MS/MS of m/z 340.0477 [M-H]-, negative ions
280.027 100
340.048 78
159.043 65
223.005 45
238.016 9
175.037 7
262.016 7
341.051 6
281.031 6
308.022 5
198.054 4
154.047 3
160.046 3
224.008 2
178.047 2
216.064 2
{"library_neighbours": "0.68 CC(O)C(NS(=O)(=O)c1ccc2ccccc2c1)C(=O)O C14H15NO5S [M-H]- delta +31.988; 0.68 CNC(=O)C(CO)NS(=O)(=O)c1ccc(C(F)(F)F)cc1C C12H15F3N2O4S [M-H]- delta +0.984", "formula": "C12H14F3NO5S", "fragments": "308.022 C11H9F3NO4S-, 280.027 C10H9F3NO3S-, 159.043 C8H6F3-", "groups": "ester, alcohol, methoxy, sulfonamide, benzene ring, trifluoromethyl", "smiles": "Cc1cc(C(F)(F)F)ccc1S(=O)(=O)NCC(O)C(=O)OC", "instrument": "Bruker timsTOF Pro 2", "collision_energy": "20/40/60 eV combined", "ccs": "168.4"}
